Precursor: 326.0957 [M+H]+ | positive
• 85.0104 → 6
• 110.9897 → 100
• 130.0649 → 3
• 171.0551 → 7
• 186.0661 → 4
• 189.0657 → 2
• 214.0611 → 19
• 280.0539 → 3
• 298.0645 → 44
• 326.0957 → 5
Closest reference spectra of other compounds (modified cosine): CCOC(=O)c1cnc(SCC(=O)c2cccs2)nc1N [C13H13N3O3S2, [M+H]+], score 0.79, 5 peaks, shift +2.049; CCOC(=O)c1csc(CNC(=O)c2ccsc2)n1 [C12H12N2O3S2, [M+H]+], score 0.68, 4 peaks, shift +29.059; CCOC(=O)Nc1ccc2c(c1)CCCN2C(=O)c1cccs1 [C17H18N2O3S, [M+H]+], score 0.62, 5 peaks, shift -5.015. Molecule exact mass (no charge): 325.0885. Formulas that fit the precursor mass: C17H15N3O2S (-0.2 ppm), C7H19ClF2N5O3P (+0.7 ppm), C15H9F2N7 (-1.0 ppm), C12H16ClN7S (+2.4 ppm), C19H16ClNO2 (+4.5 ppm); 31 CHNOPSFCl formulas within 5 ppm. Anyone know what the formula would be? C17H15N3O2S. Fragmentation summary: 298.0645 C15H12N3O2S+, 280.0539 C15H10N3OS+, 214.0611 C11H8N3O2+, 186.0661 C10H8N3O+, 171.0551 C10H7N2O+, 110.9897 C5H3OS+, 85.0104 C4H5S+. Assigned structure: CCOc1ccc(-c2cccc(NC(=O)c3cccs3)c2)nn1. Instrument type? Orbitrap ID-X. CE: NCE 45%.
